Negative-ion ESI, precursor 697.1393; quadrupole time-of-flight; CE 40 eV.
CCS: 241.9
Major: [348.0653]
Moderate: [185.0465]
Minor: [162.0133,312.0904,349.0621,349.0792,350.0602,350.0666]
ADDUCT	[2M-H]-
FORMULA	C18H12ClN5O
FRAGMENTS	348.0653 C18H11ClN5O-; 185.0465 C9H5N4O-
RDBE	15
GROUPS	amide, benzene ring, pyridine, aryl chloride
NAME	5-chloro-N-[3-(4H-1,2,4-triazol-3-yl)phenyl]quinoline-8-carboxamide
SMILES	O=C(Nc1cccc(-c2nnc[nH]2)c1)c1ccc(Cl)c2cccnc12
